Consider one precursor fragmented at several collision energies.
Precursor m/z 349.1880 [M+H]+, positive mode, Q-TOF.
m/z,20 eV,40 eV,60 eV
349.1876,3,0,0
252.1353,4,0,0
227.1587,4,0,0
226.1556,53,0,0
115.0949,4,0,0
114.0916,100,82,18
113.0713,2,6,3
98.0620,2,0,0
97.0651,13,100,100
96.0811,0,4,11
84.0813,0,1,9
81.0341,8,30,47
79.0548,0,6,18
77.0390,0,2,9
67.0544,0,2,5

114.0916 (C6H12NO+) dominates at low energy and 97.0651 (C6H9O+) at high energy.
- Peak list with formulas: 226.1556 C11H20N3O2+; 114.0916 C6H12NO+; 97.0651 C6H9O+; 96.0811 C6H10N+; 81.0341 C5H5O+; 79.0548 C6H7+
- What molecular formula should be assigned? C17H24N4O4
- What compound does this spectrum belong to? 3-[(furan-3-yl)methyl]-1-[(oxan-4-yl)[3-(propan-2-yl)-1,2,4-oxadiazol-5-yl]methyl]urea
- Translate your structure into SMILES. CC(C)c1noc(C(NC(=O)NCc2ccoc2)C2CCOCC2)n1
